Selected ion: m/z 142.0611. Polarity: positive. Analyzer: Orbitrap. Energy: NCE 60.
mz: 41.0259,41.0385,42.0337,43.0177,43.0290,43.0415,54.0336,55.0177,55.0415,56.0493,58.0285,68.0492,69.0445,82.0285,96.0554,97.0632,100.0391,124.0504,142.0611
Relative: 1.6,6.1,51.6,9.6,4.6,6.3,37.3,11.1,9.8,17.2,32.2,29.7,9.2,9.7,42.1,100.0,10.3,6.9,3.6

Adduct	[M+H]+
Formula	C5H7N3O2
Fragments	124.0504 C5H6N3O+; 97.0632 C4H7N3+; 96.0554 C4H6N3+; 43.0177 C2H3O+
Neutral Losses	H2O (water) to 124.0504, CH2O2 (formic acid (or H2O + CO)) to 96.0554
Groups	carboxylic acid
Smiles	Cn1nncc1CC(=O)O
